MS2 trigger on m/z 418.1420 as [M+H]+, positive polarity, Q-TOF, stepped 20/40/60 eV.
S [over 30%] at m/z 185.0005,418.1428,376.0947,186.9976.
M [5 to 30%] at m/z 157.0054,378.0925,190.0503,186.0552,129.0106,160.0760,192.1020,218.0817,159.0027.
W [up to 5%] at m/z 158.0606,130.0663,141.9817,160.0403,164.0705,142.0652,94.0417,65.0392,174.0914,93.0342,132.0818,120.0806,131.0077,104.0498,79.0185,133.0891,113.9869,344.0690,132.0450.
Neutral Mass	417.1343
Formula	C22H24ClNO5
Fragments	376.0947 C19H19ClNO5+, 192.1020 C11H14NO2+, 190.0503 C10H8NO3+, 186.0552 C11H8NO2+, 185.0005 C8H6ClO3+, 160.0760 C10H10NO+, 157.0054 C7H6ClO2+, 129.0106 C6H6ClO+
Neutral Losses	C3H6 (propene) to 376.0947
Name	methyl 1-[3-chloro-5-methoxy-4-(propan-2-yloxy)benzoyl]-1,2,3,4-tetrahydroquinoline-5-carboxylate
Smiles	O(C)C(=O)c1cccc2c1CCCN2C(=O)c1cc(Cl)c(OC(C)C)c(OC)c1
